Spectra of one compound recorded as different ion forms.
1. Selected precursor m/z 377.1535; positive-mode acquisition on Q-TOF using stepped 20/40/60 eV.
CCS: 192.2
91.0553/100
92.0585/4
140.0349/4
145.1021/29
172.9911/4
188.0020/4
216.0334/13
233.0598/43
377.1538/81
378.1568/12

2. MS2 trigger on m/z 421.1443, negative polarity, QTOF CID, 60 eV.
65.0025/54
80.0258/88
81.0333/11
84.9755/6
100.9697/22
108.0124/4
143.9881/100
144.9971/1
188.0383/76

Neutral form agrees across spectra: 376.1462 from 377.1535 as [M+H]+, 376.1461 from 421.1443 as [M+HCOO]-.
formula: C19H24N2O4S
fragments: from the [M+HCOO]- precursor, 188.0383 C7H10NO3S-, 143.9881 C5H4O3S-, 108.0124 C2H6NO2S-, 81.0333 C5H5O-, 80.0258 C5H4O-
smiles: Cc1oc(C(=O)NCC2(c3ccccc3)CCC2)cc1S(=O)(=O)N(C)C
